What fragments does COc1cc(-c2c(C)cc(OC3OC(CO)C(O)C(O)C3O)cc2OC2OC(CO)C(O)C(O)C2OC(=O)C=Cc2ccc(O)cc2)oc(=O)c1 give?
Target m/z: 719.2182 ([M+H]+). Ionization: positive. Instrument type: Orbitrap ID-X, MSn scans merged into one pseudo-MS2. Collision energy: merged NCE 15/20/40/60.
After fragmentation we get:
Tall, over 30% | 65.0385 [C5H5+], 91.0542 [C7H7+], 119.0491 [C8H7O+], 147.0439 [C9H7O2+], 151.0389 [C8H7O3+], 249.0756 [C13H13O5+], 309.0967 [C15H17O7+], 411.1279 [C19H23O10+]
Medium, 5 to 30% | 68.9970 [C3HO2+], 69.0334 [C4H5O+], 207.0652 [C11H11O4+], 291.0862 [C15H15O6+]
Short, up to 5% | 67.0541 [C5H7+], 125.0232 [C6H5O3+], 127.0388 [C6H7O3+], 161.0595 [C10H9O2+]
